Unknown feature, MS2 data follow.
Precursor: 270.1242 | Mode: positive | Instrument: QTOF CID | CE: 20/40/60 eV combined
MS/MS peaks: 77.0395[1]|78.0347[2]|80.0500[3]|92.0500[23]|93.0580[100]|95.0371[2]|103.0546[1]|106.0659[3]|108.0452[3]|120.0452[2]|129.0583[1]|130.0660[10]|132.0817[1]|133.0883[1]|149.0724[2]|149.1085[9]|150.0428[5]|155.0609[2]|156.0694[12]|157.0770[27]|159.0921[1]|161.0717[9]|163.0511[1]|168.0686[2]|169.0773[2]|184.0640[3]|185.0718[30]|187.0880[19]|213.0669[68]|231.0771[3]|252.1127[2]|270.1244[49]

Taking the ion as [M+H]+, the neutral mass is 270.1242 - 1.0073 = 269.1169 Da.
There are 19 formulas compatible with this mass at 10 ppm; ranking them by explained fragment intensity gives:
C15H15N3O2 +1.8 ppm, 98%
C8H12FN9O +7.6 ppm, 98%
C10H16ClN7 +5.0 ppm, 85%
Rather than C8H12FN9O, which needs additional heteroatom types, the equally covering C15H15N3O2 is selected (+1.8 ppm, RDBE 10).
Fragments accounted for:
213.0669 C12H9N2O2+, loss of C3H7N
185.0718 C11H9N2O+, loss of C4H7NO
157.0770 C10H9N2+, loss of C5H7NO2
93.0580 C6H7N+, loss of C9H9N2O2
92.0500 C6H6N+, loss of C9H10N2O2
All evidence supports C15H15N3O2 with the connectivity O=C(NC1CC1)c1ncccc1OCc1ccncc1.
